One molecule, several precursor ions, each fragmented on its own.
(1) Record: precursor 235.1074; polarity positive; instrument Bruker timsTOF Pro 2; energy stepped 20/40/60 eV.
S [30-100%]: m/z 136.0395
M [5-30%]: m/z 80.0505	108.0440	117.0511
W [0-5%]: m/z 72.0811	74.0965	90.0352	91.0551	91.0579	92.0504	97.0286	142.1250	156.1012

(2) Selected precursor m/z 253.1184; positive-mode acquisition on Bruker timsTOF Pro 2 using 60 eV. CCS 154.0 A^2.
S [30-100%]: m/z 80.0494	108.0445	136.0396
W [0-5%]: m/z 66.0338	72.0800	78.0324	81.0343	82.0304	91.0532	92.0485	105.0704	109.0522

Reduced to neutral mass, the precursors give 252.1107 from 235.1074 as [M+H-H2O]+, 252.1111 from 253.1184 as [M+H]+.
{"formula": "C12H16N2O4", "fragments": "from the [M+H]+ precursor, 136.0396 C7H6NO2+; 108.0445 C6H6NO+; 81.0343 C5H5O+; 80.0494 C5H6N+", "smiles": "N(CCC)(CC(=O)O)C(=O)c1ccc(C)[nH]c1=O"}
